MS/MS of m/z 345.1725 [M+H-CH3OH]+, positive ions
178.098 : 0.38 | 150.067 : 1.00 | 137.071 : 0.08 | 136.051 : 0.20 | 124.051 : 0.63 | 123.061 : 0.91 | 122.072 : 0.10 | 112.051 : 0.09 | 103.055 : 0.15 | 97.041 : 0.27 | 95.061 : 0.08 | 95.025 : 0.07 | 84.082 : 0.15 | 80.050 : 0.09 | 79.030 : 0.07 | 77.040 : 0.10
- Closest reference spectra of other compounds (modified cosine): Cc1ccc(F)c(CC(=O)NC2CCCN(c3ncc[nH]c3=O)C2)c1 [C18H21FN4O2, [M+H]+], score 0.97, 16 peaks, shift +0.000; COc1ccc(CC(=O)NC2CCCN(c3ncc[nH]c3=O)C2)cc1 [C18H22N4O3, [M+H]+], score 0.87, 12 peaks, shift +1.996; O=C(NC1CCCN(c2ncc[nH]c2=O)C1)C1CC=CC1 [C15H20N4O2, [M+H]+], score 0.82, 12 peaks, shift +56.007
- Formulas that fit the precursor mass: C22H24N4O2 (+4.0 ppm), C14H31F2N2O5P (-6.5 ppm), C17H33N2O3PS (-9.3 ppm); 67 CHNOPSFCl formulas within 10 ppm
- Provide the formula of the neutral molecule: C22H24N4O2
- Determine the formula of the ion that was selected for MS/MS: C21H21N4O+
- Candidate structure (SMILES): COc1cc(-c2ccccc2)ccc1CNC1CCN(c2cnn(C)c2)C1=O
- MS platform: Bruker timsTOF Pro 2
- CE: 60 eV
- Collision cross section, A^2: 177.2
